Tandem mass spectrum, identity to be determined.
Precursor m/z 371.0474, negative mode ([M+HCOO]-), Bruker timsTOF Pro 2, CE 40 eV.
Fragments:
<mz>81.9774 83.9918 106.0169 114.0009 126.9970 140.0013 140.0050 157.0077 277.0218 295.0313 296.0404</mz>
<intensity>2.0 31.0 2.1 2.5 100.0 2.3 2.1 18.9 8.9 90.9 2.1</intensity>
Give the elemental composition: C14H15ClN2O3S. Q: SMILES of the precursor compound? c1sc(CO)nc1C(=O)NCC(CO)c1ccc(Cl)cc1.
